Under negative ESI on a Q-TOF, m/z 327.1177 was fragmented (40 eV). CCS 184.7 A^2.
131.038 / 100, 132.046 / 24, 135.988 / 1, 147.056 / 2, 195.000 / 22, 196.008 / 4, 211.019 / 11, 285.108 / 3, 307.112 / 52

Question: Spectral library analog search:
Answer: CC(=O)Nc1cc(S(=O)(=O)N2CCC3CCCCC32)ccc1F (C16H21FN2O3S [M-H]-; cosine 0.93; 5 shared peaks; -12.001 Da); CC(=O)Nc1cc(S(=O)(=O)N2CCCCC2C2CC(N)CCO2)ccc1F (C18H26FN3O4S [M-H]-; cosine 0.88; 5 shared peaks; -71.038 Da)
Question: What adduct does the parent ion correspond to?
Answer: [M-H]-
Question: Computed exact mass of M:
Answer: 328.1257
Question: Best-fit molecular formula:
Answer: C15H21FN2O3S
Question: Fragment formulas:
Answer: 307.112 C15H19N2O3S-; 196.008 C8H6NO3S-; 195.000 C8H5NO3S-; 132.046 C8H6NO-; 131.038 C8H5NO-
Question: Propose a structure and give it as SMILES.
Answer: CC(=O)Nc1cc(S(=O)(=O)NC2CCC(C)CC2)ccc1F
